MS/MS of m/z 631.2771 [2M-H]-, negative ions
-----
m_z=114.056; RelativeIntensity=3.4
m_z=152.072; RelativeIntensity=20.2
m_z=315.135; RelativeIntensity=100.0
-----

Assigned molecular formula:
C17H20N2O4
Main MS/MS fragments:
315.135 C17H19N2O4-; 152.072 C8H10NO2-; 114.056 C5H8NO2-
Groups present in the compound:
carboxylic acid, amide, lactam, benzene ring, pyrrolidine
Annotated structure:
C(=O)(O)C1CCN(C(=O)C2CC(=O)N(c3ccc(C)cc3)C2)C1
Instrument:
Bruker timsTOF Pro 2
Energy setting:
40 eV
Collision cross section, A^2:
242.3
